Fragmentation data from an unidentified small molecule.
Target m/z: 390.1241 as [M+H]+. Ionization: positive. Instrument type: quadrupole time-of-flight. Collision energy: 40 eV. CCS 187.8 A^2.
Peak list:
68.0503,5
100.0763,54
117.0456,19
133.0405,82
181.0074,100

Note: [M+H]+ assumed; M = 390.1241 - 1.0073 = 389.1168 Da.
Formula: C17H19N5O4S, +2.7 ppm, RDBE 11 (one of 131 candidates at 10 ppm).
Breaking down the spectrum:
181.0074 C7H5N2O2S+, loss of C10H15N3O2
133.0405 C7H5N2O+, loss of C10H15N3O3S
117.0456 C7H5N2+, loss of C10H15N3O4S
100.0763 C5H10NO+, loss of C12H10N4O3S
68.0503 C4H6N+, loss of C13H14N4O4S
Q: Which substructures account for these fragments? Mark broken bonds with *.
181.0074 *S(=O)(=O)c1c[nH]c2ncccc12
133.0405 *CC(*)c1nc(C2CC2)no1
117.0456 *c1c[nH]c2ncccc12
100.0763 *C1CC(OC)CN1*
Formula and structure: C17H19N5O4S; c1(S(=O)(=O)N2CC(OC)CC2c2nc(C3CC3)no2)c[nH]c2ncccc12
